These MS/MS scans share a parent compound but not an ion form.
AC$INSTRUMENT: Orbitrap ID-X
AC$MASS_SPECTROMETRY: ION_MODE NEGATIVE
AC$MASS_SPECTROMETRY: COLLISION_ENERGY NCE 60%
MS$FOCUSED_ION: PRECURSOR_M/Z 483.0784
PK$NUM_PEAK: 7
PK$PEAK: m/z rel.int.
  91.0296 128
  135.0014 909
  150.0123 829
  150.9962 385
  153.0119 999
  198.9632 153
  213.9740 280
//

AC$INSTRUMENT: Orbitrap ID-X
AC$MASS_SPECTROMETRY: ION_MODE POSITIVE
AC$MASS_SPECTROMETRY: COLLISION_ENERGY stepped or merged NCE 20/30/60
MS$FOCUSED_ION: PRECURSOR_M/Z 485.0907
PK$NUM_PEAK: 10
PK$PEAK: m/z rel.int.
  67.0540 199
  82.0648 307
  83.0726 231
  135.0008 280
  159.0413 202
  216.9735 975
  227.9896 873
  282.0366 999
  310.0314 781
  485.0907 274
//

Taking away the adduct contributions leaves 484.0857 from 483.0784 as [M-H]-, 484.0834 from 485.0907 as [M+H]+.
Question: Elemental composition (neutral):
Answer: C20H19F3N4O3S2
Question: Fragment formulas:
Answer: from the [M-H]- precursor, 213.9740 C6H4N3O2S2-, 198.9632 C6H3N2O2S2-
Question: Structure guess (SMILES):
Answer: O=C(NCc1cccc(C(F)(F)F)c1)C1CCN(S(=O)(=O)c2cccc3nsnc23)CC1
